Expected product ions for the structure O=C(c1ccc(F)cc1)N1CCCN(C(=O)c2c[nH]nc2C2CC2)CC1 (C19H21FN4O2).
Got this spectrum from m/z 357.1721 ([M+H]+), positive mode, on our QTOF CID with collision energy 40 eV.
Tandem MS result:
135.056:100 107.061:62 123.025:26[C7H4FO+] 80.050:25[C5H6N+] 180.083:9[C10H11FNO+] 223.124:8[C12H16FN2O+]
Collision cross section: 180.5
